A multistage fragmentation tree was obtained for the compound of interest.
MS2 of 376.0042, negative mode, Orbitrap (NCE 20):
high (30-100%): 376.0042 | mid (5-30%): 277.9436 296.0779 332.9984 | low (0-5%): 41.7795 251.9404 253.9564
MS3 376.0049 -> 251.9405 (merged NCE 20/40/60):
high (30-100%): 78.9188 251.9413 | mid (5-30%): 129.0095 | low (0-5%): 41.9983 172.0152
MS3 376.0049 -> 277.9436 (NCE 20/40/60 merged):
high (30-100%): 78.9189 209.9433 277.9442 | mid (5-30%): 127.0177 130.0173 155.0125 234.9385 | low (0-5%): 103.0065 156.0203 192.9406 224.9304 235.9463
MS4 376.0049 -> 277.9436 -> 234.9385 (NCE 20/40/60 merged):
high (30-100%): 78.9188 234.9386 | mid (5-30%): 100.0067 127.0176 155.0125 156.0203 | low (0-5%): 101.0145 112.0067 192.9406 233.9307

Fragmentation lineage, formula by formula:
C14H11BrN5O3- -(C5H8NO)-> C9H3BrN4O2- -(CHNO)-> C8H2BrN3O-
Adduct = [M-H]-
Formula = C14H12BrN5O3
Smiles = O=C1CCC(c2noc(-c3cc(Br)cc4[nH]c(=O)[nH]c34)n2)CN1
